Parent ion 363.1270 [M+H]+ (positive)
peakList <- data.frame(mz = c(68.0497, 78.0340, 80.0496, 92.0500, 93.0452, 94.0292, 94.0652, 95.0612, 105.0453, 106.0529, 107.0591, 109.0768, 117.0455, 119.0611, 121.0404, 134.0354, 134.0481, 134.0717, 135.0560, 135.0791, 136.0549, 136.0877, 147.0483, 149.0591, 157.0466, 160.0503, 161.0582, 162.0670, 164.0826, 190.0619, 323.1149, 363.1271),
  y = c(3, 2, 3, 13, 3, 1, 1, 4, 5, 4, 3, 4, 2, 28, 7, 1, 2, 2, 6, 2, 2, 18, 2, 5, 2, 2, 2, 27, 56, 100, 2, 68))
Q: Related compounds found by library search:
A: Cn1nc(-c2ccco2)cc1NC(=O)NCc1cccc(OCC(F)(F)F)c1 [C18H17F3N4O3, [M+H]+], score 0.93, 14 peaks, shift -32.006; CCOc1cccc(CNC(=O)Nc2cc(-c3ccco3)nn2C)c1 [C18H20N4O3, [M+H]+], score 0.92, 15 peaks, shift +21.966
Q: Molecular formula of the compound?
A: C17H16F2N4O3
Q: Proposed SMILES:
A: Cn1nc(-c2ccco2)cc1NC(=O)NCc1cccc(OC(F)F)c1
Q: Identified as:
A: 1-{[3-(difluoromethoxy)phenyl]methyl}-3-[3-(furan-2-yl)-1-methyl-1H-pyrazol-5-yl]urea
Q: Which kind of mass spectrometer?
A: Bruker timsTOF Pro 2
Q: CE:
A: stepped 20/40/60 eV
Q: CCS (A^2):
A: 181.6
